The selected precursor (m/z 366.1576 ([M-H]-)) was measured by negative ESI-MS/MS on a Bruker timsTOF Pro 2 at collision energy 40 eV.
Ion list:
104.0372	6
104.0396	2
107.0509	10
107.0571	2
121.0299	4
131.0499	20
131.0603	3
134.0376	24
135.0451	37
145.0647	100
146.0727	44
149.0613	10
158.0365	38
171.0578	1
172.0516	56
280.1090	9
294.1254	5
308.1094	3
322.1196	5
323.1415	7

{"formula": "C19H21N5O3", "groups": "amide; methoxy; benzene ring", "smiles": "COc1ccc(CCC(=O)Nc2cccc(-n3nnnc3C)c2)cc1OC"}
